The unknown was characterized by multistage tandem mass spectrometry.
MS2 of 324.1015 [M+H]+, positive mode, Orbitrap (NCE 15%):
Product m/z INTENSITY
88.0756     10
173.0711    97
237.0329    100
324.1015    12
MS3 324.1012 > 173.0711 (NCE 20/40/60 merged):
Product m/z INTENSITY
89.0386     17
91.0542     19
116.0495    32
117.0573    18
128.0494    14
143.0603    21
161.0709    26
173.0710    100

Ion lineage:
C14H18N3O4S+ -(C4H9NO3S)-> C10H9N2O+
Top-ranked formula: C14H17N3O4S. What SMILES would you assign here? COc1ccc2cccc(NS(=O)(=O)N3CCOCC3)c2n1.
